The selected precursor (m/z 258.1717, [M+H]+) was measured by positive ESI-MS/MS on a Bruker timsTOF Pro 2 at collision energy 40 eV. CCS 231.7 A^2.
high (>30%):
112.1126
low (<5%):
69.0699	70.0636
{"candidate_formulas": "C14H19N5 (+1.5 ppm), C11H20FN5O (-3.0 ppm), C13H24ClN3 (-5.6 ppm), C13H23NO4 (+6.7 ppm), C8H21F2N5O2 (-7.4 ppm)", "formula": "C14H19N5", "fragments": "112.1126 C7H14N+; 70.0636 C4H8N+; 69.0699 C5H9+", "rdbe": "8", "smiles": "CC1CCN(Cc2nnnn2-c2ccccc2)CC1"}
